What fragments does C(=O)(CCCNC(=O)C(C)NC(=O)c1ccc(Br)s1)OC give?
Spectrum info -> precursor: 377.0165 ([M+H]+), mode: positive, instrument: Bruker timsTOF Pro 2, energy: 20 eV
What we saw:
86.0605 26 C4H8NO+
101.0603 418 C5H9O2+
118.0869 728 C5H12NO2+
188.9009 348 C5H2BrOS+
231.9431 999 C7H7BrNOS+
259.9379 562 C8H7BrNO2S+
